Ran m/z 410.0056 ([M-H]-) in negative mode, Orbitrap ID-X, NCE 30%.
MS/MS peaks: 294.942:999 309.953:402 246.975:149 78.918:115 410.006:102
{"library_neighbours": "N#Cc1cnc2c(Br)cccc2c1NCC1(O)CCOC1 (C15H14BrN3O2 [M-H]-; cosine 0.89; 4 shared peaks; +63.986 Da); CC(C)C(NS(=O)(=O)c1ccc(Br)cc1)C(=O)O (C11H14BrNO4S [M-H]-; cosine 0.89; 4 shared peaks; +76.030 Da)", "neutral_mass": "411.0140", "formula": "C17H18BrNO4S", "fragments": "309.953 C12H9BrNO2S-, 294.942 C12H8BrO2S-", "smiles": "CC(C)C(NS(=O)(=O)c1ccc(-c2ccc(Br)cc2)cc1)C(=O)O"}
